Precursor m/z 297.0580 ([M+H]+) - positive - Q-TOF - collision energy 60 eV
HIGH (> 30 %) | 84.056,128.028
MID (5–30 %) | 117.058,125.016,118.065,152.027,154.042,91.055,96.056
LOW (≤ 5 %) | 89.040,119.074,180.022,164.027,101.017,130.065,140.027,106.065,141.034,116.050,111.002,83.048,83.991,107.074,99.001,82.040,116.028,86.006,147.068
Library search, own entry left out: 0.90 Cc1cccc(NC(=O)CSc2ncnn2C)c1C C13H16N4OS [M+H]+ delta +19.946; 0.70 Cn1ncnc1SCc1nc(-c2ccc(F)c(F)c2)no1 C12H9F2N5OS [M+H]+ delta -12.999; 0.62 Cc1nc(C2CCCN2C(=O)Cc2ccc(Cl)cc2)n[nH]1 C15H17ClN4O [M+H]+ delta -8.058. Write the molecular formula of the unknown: C12H13ClN4OS. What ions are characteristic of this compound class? 125.016 = chlorobenzyl. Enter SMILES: Cc1ccc(Cl)cc1NC(=O)CSc1ncnn1C.
